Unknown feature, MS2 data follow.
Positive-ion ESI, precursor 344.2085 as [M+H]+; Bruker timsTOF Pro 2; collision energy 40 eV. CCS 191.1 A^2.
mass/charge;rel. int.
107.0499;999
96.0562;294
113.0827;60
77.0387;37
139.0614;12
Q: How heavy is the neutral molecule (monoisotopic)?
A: 343.2008
Q: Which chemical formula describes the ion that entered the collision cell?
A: C18H26N5O2+
Q: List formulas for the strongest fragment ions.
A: 113.0827 C4H9N4+; 107.0499 C7H7O+; 96.0562 C4H6N3+
Q: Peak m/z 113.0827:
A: C4H9N4+
Q: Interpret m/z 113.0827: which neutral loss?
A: C14H17NO2
Q: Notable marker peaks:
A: 107.0499 = hydroxybenzyl, 77.0387 = phenyl
Q: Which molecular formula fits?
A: C18H25N5O2
Q: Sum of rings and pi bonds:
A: 9
Q: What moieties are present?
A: urea, benzene ring
Q: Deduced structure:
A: C(NC(=O)NC(C)c1nc[nH]n1)c1ccc(OC2CCCCC2)cc1
Q: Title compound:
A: 1-{[4-(cyclohexyloxy)phenyl]methyl}-3-[1-(1H-1,2,4-triazol-3-yl)ethyl]urea
